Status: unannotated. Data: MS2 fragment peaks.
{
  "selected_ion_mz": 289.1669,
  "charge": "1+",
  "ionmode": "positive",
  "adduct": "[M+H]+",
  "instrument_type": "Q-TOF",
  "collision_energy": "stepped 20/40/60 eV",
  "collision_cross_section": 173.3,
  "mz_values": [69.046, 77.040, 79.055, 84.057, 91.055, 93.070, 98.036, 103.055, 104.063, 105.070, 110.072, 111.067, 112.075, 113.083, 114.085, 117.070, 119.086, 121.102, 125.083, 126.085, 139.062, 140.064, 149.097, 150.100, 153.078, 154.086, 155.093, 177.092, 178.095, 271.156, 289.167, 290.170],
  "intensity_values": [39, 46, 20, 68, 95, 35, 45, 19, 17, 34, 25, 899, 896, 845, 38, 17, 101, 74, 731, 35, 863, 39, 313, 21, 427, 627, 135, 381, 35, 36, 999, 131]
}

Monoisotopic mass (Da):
288.1586
What's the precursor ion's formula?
C15H21N4O2+
Assigned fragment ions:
153.078 C6H9N4O+; 139.062 C5H7N4O+; 125.083 C5H9N4+; 113.083 C4H9N4+; 111.067 C4H7N4+
Formula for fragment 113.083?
C4H9N4+
Neutral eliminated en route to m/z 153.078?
C9H12O
Any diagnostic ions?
77.040 = phenyl
So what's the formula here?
C15H20N4O2
How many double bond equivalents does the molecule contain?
8
Can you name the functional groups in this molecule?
amide, benzene ring
Molecular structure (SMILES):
Cc1cc(C)c(OCC(=O)Nc2nc(C)nn2C)c(C)c1
